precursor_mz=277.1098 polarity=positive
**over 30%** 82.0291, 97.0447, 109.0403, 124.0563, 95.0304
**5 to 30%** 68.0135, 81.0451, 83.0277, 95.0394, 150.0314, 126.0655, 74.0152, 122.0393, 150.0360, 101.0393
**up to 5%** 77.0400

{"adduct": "[M+H]+", "neutral_mass": "276.1023", "formula": "C13H13FN4O2", "precursor_ion": "C13H14FN4O2+", "rdbe": "9", "groups": "amide; benzene ring; pyrazole; aryl fluoride", "smiles": "Cn1cc(C(=O)NC(C(N)=O)c2ccc(F)cc2)cn1", "name": "2-(4-fluorophenyl)-2-[(1-methyl-1H-pyrazol-4-yl)formamido]acetamide", "instrument": "Bruker timsTOF Pro 2", "collision_energy": "60 eV", "ccs": "238.1"}
